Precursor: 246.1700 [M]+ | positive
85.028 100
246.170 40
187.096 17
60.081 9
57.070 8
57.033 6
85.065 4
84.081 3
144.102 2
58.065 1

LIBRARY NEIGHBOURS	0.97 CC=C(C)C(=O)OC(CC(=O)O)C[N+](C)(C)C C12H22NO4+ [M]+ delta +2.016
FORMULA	C12H24NO4+
DIAGNOSTIC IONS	85.028 = acylcarnitine marker; 60.081 = protonated trimethylamine; 57.070 = butyl cation
CLASS	Organic nitrogen compounds > Organonitrogen compounds > Quaternary ammonium salts
NP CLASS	Fatty acids / Fatty esters / Fatty acyl carnitines
GROUPS	carboxylic acid; ester; quaternary ammonium
NAME	isovaleryl-l-carnitine
SMILES	C(C(CC(=O)O)OC(=O)CC(C)C)[N+](C)(C)C
REPORTED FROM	Panax ginseng
INSTRUMENT	Orbitrap ID-X, MSn scans merged into one pseudo-MS2
COLLISION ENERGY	merged NCE 20/30/40/60
